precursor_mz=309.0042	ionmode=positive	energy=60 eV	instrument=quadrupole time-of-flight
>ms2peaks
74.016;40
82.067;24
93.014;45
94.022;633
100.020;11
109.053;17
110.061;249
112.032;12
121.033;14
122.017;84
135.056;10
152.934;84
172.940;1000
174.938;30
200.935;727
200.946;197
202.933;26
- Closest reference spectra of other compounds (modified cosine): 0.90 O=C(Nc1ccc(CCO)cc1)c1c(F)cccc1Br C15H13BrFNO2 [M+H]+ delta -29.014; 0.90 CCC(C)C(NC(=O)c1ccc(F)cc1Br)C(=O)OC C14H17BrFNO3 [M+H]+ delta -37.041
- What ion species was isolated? [M+H]+
- State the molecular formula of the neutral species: C13H10BrFN2O
- Assign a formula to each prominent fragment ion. 200.935 C7H3BrFO+; 172.940 C6H3BrF+; 94.022 C6H3F+
- Which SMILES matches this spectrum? c1c(NC(=O)c2c(F)cccc2Br)ccnc1C
